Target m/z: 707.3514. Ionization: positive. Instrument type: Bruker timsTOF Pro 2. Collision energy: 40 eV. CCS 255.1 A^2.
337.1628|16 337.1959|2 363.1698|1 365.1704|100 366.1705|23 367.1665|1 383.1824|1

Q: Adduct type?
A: [2M+Na]+
Q: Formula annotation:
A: C17H22N6O2
Q: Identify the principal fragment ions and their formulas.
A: 365.1704 C17H22N6NaO2+
